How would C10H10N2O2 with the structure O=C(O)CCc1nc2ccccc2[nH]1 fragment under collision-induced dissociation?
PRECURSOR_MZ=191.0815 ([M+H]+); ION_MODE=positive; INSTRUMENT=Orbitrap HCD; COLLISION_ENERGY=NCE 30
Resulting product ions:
131.0603 (324, C8H7N2+), 145.0760 (115, C9H9N2+), 173.0710 (999, C10H9N2O+), 191.0814 (135, C10H11N2O2+)
